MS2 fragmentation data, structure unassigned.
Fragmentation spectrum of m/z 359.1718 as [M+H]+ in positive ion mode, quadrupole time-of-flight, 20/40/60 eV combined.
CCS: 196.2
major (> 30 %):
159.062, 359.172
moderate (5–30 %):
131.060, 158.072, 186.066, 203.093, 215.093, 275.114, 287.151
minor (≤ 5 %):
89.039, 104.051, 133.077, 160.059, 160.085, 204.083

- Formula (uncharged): C18H22N4O4
- Substructures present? carboxylic acid, amide, benzene ring
- Exam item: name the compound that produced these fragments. 3-{1-[2-methyl-4-(1H-1,2,4-triazol-1-yl)phenyl]-N-(oxan-4-yl)formamido}propanoic acid
- Structural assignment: Cc1cc(-n2cncn2)ccc1C(=O)N(CCC(=O)O)C1CCOCC1
